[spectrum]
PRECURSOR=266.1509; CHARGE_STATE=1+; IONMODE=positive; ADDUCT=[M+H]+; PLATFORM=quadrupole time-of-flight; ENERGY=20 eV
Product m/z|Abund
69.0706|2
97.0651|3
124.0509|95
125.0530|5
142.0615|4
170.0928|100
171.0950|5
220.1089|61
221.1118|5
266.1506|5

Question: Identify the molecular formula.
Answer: C13H19N3O3
Question: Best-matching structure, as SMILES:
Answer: O=C(CC1CCC1)Nc1nn(C)cc1C(=O)OCC
